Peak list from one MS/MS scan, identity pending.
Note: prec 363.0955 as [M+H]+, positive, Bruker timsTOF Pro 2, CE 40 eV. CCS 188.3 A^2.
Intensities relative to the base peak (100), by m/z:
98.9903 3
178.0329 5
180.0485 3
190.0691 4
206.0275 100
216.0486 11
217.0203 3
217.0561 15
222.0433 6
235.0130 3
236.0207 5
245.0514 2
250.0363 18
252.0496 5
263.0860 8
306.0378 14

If [M+H]+ is correct, the neutral compound is 363.0955 - 1.0073 = 362.0882 Da.
131 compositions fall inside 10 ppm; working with C16H18N4O2S2 (+3.1 ppm; RDBE 10).
Assign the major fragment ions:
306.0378 C13H12N3O2S2+, loss of C3H7N
263.0860 C13H15N2O2S+, loss of C3H4N2S
216.0486 C12H10NOS+, loss of C4H9N3OS
206.0275 C10H8NO2S+, loss of C6H11N3S
190.0691 C11H12NS+, loss of C5H7N3O2S
178.0329 C9H8NOS+, loss of C7H11N3OS
Pieces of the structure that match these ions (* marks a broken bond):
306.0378 *C(=O)c1c(NC(=O)c2snnc2C)sc2c1CCCC2
263.0860 *C(=O)Nc1sc2c(c1C(=O)NCC=C)CCCC2
206.0275 *C(=O)Nc1sc2c(c1C(*)=O)CCCC2
Compound: C=CCNC(=O)c1c(NC(=O)c2snnc2C)sc2c1CCCC2; Formula: C16H18N4O2S2
